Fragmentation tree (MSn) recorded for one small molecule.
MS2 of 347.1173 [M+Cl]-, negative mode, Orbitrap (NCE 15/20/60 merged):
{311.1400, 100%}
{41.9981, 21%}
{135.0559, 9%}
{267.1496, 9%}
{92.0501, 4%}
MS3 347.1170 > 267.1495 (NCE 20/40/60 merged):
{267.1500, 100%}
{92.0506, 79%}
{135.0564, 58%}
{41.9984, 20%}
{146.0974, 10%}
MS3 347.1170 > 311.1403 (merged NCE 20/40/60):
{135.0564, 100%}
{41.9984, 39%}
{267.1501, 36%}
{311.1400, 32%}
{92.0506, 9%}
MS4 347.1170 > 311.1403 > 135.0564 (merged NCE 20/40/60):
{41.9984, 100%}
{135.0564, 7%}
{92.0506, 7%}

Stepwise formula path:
C18H20ClN2O3- -(CHClO2)-> C17H19N2O-
C18H20ClN2O3- -(ClH)-> C18H19N2O3- -(C11H12O2)-> C7H7N2O-
Predicted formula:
C18H20N2O3
What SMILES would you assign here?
Cc1ncc(C(=O)O)cc1C(=O)NCc1ccc(C(C)C)cc1
